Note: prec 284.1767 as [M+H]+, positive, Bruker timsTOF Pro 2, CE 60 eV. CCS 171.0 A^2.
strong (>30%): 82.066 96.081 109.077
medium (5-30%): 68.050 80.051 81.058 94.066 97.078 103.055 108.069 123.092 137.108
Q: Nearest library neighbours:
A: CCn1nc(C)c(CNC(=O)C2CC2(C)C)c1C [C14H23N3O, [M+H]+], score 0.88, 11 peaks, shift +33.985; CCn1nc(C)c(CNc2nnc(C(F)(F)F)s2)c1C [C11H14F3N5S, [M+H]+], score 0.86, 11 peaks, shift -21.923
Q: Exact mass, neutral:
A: 283.1685
Q: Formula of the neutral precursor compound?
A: C17H21N3O
Q: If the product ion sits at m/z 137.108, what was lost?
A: C9H9NO
Q: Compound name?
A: N-[(1-ethyl-3,5-dimethyl-1H-pyrazol-4-yl)methyl]bicyclo[4.2.0]octa-1,3,5-triene-7-carboxamide
Q: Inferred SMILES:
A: C(=O)(NCc1c(C)nn(CC)c1C)C1Cc2ccccc21
